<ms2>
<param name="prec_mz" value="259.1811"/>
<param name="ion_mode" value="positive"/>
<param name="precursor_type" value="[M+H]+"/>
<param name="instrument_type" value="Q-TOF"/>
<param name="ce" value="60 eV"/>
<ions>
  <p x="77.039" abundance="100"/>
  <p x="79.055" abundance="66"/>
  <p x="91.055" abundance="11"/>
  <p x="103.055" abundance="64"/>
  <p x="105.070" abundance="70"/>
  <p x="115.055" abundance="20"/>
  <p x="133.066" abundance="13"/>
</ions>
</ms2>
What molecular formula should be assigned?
C16H22N2O
Hydrogen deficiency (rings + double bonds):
7
Enter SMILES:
NC1CCC2CN(C(=O)c3ccccc3CC)CC12
